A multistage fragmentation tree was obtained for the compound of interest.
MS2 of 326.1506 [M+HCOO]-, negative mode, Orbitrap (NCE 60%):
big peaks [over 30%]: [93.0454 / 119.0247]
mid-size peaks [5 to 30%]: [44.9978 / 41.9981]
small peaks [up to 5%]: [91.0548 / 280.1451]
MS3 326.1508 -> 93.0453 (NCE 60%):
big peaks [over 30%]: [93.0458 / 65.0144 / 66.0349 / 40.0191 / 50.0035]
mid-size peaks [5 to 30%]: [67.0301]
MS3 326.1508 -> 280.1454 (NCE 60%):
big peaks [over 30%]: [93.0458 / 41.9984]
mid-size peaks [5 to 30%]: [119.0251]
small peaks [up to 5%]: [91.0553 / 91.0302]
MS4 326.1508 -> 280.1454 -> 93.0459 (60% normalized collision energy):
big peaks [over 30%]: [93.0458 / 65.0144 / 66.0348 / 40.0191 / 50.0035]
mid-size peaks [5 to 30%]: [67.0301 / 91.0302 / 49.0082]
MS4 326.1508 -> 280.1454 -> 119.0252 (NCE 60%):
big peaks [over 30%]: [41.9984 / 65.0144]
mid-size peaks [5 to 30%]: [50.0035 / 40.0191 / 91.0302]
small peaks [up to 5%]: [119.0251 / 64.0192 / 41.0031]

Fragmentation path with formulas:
C18H20N3O3- -(C13H15NO3)-> C5H5N2-
C18H20N3O3- -(CH2O2)-> C17H18N3O- -(C12H13NO)-> C5H5N2-
C18H20N3O3- -(CH2O2)-> C17H18N3O- -(C11H15N)-> C6H3N2O-
Which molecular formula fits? C17H19N3O. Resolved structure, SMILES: O=C(Nc1ccncc1)N1CCC(Cc2ccccc2)C1.
